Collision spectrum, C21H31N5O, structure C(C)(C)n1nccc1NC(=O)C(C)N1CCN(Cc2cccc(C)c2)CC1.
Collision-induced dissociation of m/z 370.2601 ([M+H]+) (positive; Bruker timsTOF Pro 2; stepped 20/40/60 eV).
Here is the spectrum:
n,Peak m/z,Abund,Ion
1,77.0388,6,C6H5+
2,79.0544,6,C6H7+
3,84.0559,2,C3H6N3+
4,84.0685,2,C4H8N2+
5,84.0811,14,C5H10N+
6,97.0767,3,C5H9N2+
7,103.0548,5,C8H7+
8,105.0706,96,C8H9+
9,111.0926,5,C6H11N2+
10,112.0999,7,C6H12N2+
11,113.1079,9,C6H13N2+
12,126.1032,4,C6H12N3+
13,160.1126,7,C11H14N+
14,217.1705,80,C14H21N2+
15,370.2608,100,C21H32N5O+
Ion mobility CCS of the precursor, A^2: 191.1
